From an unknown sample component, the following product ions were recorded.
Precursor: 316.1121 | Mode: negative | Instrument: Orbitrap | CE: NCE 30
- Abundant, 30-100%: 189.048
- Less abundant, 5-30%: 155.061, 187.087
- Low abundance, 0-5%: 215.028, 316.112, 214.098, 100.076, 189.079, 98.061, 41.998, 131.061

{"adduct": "[M-H]-", "neutral_mass": "317.1198", "formula": "C16H19N3O2S", "groups": "alcohol; urea; pyridine; pyrrolidine; thiophene", "smiles": "Cc1ccc(-c2ncccc2NC(=O)N2CCCC2CO)s1"}
